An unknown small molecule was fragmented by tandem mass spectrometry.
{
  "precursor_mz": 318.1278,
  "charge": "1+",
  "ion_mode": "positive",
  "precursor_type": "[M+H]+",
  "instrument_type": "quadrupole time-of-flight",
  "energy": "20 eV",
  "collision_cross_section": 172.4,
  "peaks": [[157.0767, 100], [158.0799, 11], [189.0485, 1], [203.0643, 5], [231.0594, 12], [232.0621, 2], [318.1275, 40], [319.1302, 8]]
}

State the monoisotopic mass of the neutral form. 317.1198
Determine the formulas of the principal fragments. 231.0594 C12H11N2OS+; 203.0643 C11H11N2S+; 157.0767 C10H9N2+
m/z 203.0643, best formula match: C11H11N2S+
Which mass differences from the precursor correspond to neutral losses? C4H9NO (morpholine) to 231.0594
What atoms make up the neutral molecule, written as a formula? C16H19N3O2S
Elucidated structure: O=C(CSCc1ccn(-c2ccccc2)n1)N1CCOCC1
